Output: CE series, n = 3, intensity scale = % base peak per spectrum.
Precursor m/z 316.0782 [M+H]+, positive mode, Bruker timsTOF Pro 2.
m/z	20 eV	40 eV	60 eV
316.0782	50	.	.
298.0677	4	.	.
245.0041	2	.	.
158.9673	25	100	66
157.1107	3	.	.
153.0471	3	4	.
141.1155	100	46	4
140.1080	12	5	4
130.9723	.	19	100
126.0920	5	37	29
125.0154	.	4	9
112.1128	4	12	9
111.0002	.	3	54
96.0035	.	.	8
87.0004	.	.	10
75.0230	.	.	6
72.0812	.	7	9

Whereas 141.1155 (C8H15NO+) is the most intense fragment under gentle conditions, 130.9723 (C5H4ClS+) prevails under harsh ones.
Fragments: 158.9673 C6H4ClOS+, 141.1155 C8H15NO+, 140.1080 C8H14NO+, 130.9723 C5H4ClS+, 126.0920 C7H12NO+, 112.1128 C7H14N+, 111.0002 C6H4Cl+
Formula: C14H18ClNO3S
Smiles: C=C(C)CNC(=O)C(C)(C)S(=O)(=O)c1ccc(Cl)cc1
